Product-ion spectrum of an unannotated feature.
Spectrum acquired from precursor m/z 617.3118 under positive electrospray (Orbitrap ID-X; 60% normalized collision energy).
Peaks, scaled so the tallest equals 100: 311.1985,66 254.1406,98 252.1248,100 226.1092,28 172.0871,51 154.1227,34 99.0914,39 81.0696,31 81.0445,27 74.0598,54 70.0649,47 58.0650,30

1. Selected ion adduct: [M+H]+
2. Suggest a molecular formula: C33H41ClN8O2
3. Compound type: Piperazines
4. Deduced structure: CCC(=O)NC1CCC(N2C(=O)N(c3ccccc3Cl)Cc3cnc(Nc4ccc(N5CCN(C)CC5)c(C)c4)nc32)CC1
